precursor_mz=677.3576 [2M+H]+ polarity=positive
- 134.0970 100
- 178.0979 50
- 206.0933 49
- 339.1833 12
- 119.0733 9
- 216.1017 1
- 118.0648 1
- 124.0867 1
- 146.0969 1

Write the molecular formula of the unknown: C19H22N4O2
MS2 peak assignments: 206.0933 C10H12N3O2+; 178.0979 C9H12N3O+; 134.0970 C9H12N+
Propose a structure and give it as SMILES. C1C(=O)N(c2ccccc2CC)CC1C(=O)N1CCCc2n[nH]cc21
Instrument: Bruker timsTOF Pro 2
Which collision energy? 60 eV
CCS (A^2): 256.6
